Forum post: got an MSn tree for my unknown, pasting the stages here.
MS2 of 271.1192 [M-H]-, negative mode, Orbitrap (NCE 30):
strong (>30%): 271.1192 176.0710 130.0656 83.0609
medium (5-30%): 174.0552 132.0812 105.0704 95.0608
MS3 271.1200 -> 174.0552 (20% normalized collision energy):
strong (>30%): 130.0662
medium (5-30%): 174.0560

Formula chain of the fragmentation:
C14H15N4O2- -(C4H7N3)-> C10H8NO2-
Chemical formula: C14H16N4O2
Structure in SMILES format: C(=O)(O)C1Cc2ccccc2CN1Cc1cn(C)nn1
Proposed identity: 2-[(1-methyl-1H-1,2,3-triazol-4-yl)methyl]-1,2,3,4-tetrahydroisoquinoline-3-carboxylic acid
